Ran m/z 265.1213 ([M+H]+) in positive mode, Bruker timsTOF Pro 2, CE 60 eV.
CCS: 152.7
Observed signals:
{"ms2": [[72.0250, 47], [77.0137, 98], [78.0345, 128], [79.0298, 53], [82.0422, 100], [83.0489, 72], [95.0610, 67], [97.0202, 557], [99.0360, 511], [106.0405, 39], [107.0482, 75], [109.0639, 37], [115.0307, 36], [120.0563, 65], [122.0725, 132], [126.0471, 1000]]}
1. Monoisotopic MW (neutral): 264.1135
2. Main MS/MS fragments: 126.0471 C5H5FN3+; 99.0360 C4H4FN2+; 97.0202 C4H2FN2+; 83.0489 C5H7O+; 77.0137 C4HN2+
3. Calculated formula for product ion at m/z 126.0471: C5H5FN3+
4. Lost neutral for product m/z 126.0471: C6H9N3O
5. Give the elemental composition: C11H13FN6O
6. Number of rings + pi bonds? 8
7. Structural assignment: c1nc(NCC2CCOC2c2ncn[nH]2)ncc1F
